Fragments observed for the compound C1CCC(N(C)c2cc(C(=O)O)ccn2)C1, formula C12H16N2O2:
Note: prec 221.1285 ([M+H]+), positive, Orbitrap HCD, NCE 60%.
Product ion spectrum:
[
41.0384, 21
66.0335, 10
67.0414, 7
68.0492, 13
69.0696, 36
70.0284, 3
78.0336, 3
80.0492, 25
82.0648, 3
94.0523, 11
96.0442, 7
107.0602, 20
109.0758, 15
111.0313, 8
125.0708, 9
135.0552, 7
138.0423, 42
151.0502, 23
153.0658, 100
]
